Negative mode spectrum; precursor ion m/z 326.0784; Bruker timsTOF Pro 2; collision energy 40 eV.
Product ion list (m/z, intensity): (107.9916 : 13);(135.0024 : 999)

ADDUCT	[M-H]-
FORMULA	C14H15F2N3O2S
GROUPS	amide; alcohol; pyridine; thiazole
SMILES	O=C(NCC1(O)CCC(F)(F)CC1)c1nc2cccnc2s1
